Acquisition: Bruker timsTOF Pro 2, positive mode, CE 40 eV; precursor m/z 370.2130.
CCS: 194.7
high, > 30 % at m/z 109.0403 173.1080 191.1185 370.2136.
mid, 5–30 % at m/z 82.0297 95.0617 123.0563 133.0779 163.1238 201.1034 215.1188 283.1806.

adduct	[M+H]+
fragments	201.1034 C12H13N2O+, 191.1185 C11H15N2O+, 173.1080 C11H13N2+, 123.0563 C6H7N2O+, 109.0403 C5H5N2O+
formula	C21H27N3O3
smiles	c1ccc(O)cc1C1CN(C(=O)c2cn(C)nc2C2CCCCC2)CCO1
